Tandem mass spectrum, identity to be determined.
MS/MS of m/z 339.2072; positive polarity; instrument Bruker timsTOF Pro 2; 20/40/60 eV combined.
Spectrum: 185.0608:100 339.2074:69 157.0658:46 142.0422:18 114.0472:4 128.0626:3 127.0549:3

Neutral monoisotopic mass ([M+H]+): 339.2072 - 1.0073 = 338.1999 Da
Searched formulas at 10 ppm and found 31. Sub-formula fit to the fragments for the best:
C13H28ClFN6O +0.6 ppm, 57%
C21H26N2O2 +1.5 ppm, 100%
C11H24F2N8O2 +2.6 ppm, 61%
Top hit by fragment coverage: C21H26N2O2 [+1.5 ppm, RDBE 10]
Given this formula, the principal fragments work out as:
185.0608 C12H9O2+, loss of C9H18N2
157.0658 C11H9O+, loss of C10H18N2O
142.0422 C10H6O+, loss of C11H21N2O
128.0626 C10H8+, loss of C11H19N2O2
127.0549 C10H7+, loss of C11H20N2O2
114.0472 C9H6+, loss of C12H21N2O2
Structure: COc1ccc2cc(C(=O)N3CCCC(C4CCNC4)C3)ccc2c1 (C21H26N2O2).
